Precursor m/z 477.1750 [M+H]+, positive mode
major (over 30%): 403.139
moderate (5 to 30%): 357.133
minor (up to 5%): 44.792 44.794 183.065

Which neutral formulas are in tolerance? C24H28O10 (-1.1 ppm), C17H30F6O6S (+2.1 ppm), C23H32ClF2O4P (-3.7 ppm), C25H30ClFN2O2S (-4.9 ppm), C23H26ClF5N2O (+4.9 ppm); 163 CHNOPSFCl formulas within 5 ppm. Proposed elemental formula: C24H28O10. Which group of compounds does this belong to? Prenol lipids / Terpene lactones. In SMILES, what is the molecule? C12CCC(OC(C)=O)C(O)(C(=O)OC)C1(C(=O)OC)CC=C(C)C21CC(c2ccoc2)OC1=O. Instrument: Orbitrap ID-X. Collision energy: NCE 15%.
